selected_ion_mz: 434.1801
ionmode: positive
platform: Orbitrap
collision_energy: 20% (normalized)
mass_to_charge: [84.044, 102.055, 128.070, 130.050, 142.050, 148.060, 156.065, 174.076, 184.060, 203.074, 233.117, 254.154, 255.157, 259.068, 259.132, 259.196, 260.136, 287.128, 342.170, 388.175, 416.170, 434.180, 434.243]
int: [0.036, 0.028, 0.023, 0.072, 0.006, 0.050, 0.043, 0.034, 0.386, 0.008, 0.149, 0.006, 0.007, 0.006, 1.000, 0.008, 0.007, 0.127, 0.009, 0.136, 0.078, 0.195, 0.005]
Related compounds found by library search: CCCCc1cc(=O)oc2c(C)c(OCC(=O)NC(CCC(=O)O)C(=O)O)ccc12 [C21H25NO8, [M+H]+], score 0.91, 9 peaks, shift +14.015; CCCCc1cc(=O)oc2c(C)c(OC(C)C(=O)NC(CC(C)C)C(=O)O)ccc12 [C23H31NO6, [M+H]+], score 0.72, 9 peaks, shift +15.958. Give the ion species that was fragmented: [M+H]+. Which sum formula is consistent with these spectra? C22H27NO8. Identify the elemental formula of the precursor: C22H28NO8+. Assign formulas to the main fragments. 416.170 C22H26NO7+, 388.175 C21H26NO6+, 287.128 C17H19O4+, 259.132 C16H19O3+, 233.117 C14H17O3+, 184.060 C8H10NO4+, 148.060 C5H10NO4+, 130.050 C5H8NO3+. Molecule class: Organic acids and derivatives > Carboxylic acids and derivatives. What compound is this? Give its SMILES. CCCCc1cc(=O)oc2c(C)c(OC(C)C(=O)NC(CCC(=O)O)C(=O)O)ccc12. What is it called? EiM07-16994.
